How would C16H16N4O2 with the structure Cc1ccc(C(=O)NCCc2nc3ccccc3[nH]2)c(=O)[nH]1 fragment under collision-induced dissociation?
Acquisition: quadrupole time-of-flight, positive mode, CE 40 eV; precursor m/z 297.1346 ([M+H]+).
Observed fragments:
mz,intensity,formula
92.0506,4,C6H6N+
133.0767,6,C8H9N2+
136.0401,22,C7H6NO2+
145.0769,100,C9H9N2+
162.1032,3,C9H12N3+
